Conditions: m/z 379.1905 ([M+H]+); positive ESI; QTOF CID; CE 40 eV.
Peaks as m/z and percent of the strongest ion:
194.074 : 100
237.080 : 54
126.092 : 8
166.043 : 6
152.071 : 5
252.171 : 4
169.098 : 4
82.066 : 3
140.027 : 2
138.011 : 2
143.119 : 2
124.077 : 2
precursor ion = C19H28ClN4O2+
fragments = 252.171 C13H22N3O2+, 237.080 C12H14ClN2O+, 194.074 C11H13ClN+, 169.098 C8H13N2O2+, 166.043 C9H9ClN+, 152.071 C8H10NO2+, 126.092 C7H12NO+, 82.066 C5H8N+
formula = C19H27ClN4O2
groups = amide; aniline nitrogen; urea; benzene ring; piperidine; aryl chloride
smiles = NC(=O)CC1CCN(C(=O)NC2CCCN(c3ccccc3Cl)C2)CC1
